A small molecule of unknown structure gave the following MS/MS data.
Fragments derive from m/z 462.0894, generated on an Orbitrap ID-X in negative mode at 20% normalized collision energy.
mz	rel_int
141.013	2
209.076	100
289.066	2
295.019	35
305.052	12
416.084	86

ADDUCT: [M+HCOO]-
NEUTRAL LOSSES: CH2O2 (formic acid from the adduct) to 416.084
FORMULA: C20H20ClN3O3S
SMILES: CNC(=S)N(Cc1ccc(OC)cc1)C1CC(=O)N(c2ccc(Cl)cc2)C1=O
NAME: N-[1-(4-chlorophenyl)-2,5-dioxo-3-pyrrolidinyl]-N-(4-methoxybenzyl)-N'-methylthiourea
